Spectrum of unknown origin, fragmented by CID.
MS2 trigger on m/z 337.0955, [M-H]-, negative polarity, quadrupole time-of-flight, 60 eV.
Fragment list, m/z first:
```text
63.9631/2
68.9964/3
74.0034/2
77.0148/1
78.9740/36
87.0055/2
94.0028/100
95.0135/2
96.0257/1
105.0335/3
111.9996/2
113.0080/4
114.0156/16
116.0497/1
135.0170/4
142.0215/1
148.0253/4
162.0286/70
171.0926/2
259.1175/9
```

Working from [M-H]-: M = 337.0955 + 1.0073 = 338.1028 Da.
83 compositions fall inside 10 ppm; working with C12H17F3N4O2S (+1.0 ppm; RDBE 5).
Reading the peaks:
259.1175 C11H14F3N4-, loss of CH2O2S
162.0286 C5H3F3N3-, loss of C7H13NO2S
114.0156 C5H2F2N-, loss of C7H14FN3O2S
78.9740 HNO2S-, loss of C12H15F3N3
68.9964 CF3-, loss of C11H16N4O2S
Give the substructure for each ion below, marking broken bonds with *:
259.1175 *NC1CCCC1CNc1ccc(C(F)(F)F)nn1
162.0286 *Nc1ccc(C(F)(F)F)nn1
78.9740 *NS(*)(=O)=O
68.9964 *C(F)(F)F
Pretty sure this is CS(=O)(=O)NC1CCCC1CNc1ccc(C(F)(F)F)nn1 - formula checks out as C12H17F3N4O2S.
